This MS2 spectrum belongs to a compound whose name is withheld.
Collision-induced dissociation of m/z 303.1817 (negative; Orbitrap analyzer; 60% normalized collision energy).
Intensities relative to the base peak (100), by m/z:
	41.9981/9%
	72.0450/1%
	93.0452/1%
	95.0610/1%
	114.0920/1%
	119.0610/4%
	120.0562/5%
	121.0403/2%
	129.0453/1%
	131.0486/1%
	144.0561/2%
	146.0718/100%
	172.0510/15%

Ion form [M-H]-; neutral M computed as 303.1817 + 1.0073 = 304.1890.
5 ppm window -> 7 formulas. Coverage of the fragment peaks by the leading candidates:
C11H25ClN8 -0.3 ppm, 12%
C9H21FN10O +1.9 ppm, 17%
C16H24N4O2 -3.1 ppm, 100%
Of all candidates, C16H24N4O2 explains the product ions best (-3.1 ppm, RDBE 7).
Identify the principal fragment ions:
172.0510 C9H6N3O-, loss of C7H17NO
146.0718 C8H8N3-, loss of C8H15NO2
119.0610 C7H7N2-, loss of C9H16N2O2
41.9981 CNO-, loss of C15H23N3O; cyanate
Formula C16H24N4O2 - structure c1cc(NC(=O)N(CCC)CC(C)(C)O)cc2nc(C)cn12.
